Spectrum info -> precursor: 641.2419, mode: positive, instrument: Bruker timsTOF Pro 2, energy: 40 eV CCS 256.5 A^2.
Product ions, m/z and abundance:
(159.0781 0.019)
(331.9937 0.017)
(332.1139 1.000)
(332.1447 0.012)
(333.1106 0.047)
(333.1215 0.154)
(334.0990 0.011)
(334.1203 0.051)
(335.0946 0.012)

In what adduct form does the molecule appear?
[2M+Na]+
What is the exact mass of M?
309.1259
Which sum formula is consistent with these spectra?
C13H19N5O2S
Annotation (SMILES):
CCc1cc(NS(=O)(=O)c2cn(C(C)C)cn2)nc(C)n1
